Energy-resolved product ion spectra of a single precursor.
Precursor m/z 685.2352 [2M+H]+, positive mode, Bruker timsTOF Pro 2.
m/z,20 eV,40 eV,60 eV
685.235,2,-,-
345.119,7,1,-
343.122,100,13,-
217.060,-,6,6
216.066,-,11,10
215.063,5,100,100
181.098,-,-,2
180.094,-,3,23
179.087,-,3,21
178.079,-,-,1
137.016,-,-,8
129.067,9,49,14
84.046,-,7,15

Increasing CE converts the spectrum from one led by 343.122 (C19H20ClN2O2+) to one led by 215.063 (C14H12Cl+).
Question: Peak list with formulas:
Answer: 343.122 C19H20ClN2O2+; 215.063 C14H12Cl+; 180.094 C14H12+; 179.087 C14H11+; 129.067 C5H9N2O2+; 84.046 C4H6NO+
Question: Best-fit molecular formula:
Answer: C19H19ClN2O2
Question: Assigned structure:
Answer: O=C1CCC(C(=O)NC(Cc2ccccc2Cl)c2ccccc2)N1
Question: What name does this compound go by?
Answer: (2R)-N-[2-(2-chlorophenyl)-1-phenylethyl]-5-oxopyrrolidine-2-carboxamide
